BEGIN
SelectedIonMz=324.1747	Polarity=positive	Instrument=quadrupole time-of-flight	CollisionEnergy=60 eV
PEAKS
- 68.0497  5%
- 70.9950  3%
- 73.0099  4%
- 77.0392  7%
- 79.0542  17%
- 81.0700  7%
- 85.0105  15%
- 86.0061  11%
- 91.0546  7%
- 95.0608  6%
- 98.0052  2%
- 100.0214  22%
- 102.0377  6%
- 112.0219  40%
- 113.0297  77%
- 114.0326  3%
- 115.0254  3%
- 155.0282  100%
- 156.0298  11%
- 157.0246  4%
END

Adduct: [M+H]+
Formula: C16H25N3O2S
Name: 3-{3-ethoxyspiro[3.4]octan-1-yl}-1-[(4-methyl-1,3-thiazol-5-yl)methyl]urea
Smiles: C1(OCC)CC(NC(=O)NCc2scnc2C)C12CCCC2
